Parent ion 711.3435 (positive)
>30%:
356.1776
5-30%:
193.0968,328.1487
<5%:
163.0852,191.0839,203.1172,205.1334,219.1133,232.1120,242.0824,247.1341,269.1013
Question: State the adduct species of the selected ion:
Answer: [2M+H]+
Question: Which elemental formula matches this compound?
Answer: C20H22FN3O2
Question: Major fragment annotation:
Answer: 193.0968 C10H13N2O2+
Question: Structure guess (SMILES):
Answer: O=C(c1cncc(N2CCOCC2)c1)N(Cc1ccccc1F)C1CC1
Question: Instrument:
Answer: Bruker timsTOF Pro 2
Question: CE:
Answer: 60 eV
Question: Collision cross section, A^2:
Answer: 258.2
